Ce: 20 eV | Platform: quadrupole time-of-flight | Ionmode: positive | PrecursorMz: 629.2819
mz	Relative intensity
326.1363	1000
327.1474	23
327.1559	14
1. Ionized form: [2M+Na]+
2. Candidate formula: C17H21NO4
3. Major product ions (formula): 326.1363 C17H21NNaO4+
